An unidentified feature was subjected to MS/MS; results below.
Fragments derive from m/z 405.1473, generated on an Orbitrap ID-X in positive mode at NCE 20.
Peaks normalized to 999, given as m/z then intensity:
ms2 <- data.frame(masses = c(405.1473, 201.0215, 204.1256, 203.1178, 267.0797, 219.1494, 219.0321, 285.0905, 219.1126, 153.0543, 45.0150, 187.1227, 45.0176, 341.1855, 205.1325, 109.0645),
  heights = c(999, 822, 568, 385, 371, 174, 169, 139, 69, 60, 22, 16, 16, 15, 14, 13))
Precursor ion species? [M+H]+. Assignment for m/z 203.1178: C12H15N2O+. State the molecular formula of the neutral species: C20H24N2O5S. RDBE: 10. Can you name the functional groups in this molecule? lactam, methoxy, aniline nitrogen, sulfonamide, benzene ring. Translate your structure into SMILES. COc1ccc(S(=O)(=O)Nc2ccc(C)c(N3CCCCC3=O)c2)c(OC)c1.
